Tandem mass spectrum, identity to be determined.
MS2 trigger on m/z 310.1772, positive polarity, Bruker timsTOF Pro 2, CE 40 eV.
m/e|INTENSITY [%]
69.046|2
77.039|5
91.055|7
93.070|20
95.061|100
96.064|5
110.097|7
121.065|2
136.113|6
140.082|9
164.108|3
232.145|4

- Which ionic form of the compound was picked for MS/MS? [M+H]+
- Anyone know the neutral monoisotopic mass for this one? 309.1689
- Molecular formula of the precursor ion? C15H24N3O4+
- Which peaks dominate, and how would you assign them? 140.082 C6H10N3O+, 110.097 C7H12N+, 95.061 C5H7N2+, 93.070 C7H9+, 91.055 C7H7+
- Which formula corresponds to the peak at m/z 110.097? C7H12N+
- Mass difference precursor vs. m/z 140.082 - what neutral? C9H14O3
- Formula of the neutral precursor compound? C15H23N3O4
- Sum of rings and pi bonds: 6
- Substructures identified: carboxylic acid; amide; methoxy; pyrazole
- Structural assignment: COC1CCCC(C(NC(=O)C(C)n2cccn2)C(=O)O)C1
